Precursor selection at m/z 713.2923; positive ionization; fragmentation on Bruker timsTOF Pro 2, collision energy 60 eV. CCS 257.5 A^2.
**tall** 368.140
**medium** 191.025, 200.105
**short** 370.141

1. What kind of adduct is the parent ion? [2M+Na]+
2. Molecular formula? C18H23N3O2S
3. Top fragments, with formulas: 368.140 C18H23N3NaO2S+, 200.105 C11H15NNaO+, 191.025 C7H8N2NaOS+
4. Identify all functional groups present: methoxy; urea; benzene ring; thiazole
5. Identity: 7-methoxy-N-[1-(5-methyl-1,3-thiazol-2-yl)ethyl]-2,3,4,5-tetrahydro-1H-2-benzazepine-2-carboxamide
6. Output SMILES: COc1ccc2c(c1)CCCN(C(=O)NC(C)c1ncc(C)s1)C2
